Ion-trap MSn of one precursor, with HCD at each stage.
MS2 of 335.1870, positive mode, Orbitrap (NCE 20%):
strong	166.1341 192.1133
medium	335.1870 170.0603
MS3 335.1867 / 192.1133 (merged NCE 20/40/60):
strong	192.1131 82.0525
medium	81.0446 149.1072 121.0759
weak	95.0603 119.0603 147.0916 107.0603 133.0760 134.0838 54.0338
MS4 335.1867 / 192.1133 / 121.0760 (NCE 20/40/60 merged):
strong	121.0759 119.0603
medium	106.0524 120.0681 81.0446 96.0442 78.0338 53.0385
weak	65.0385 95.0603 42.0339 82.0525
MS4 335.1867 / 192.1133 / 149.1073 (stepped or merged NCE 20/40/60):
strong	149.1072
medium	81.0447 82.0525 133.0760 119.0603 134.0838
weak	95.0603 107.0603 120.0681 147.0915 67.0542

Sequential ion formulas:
C20H23N4O+, minus C10H9N gives C10H14N3O+, minus C3H5NO gives C7H9N2+
C20H23N4O+, minus C10H9N gives C10H14N3O+, minus CHNO gives C9H13N2+
Question: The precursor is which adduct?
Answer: [M+H]+
Question: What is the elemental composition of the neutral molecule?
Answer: C20H22N4O
Question: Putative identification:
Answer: 4-[(1H-imidazol-2-yl)methyl]-1-(5-phenyl-1H-pyrrole-2-carbonyl)piperidine
Question: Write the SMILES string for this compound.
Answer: O=C(c1ccc(-c2ccccc2)[nH]1)N1CCC(Cc2ncc[nH]2)CC1
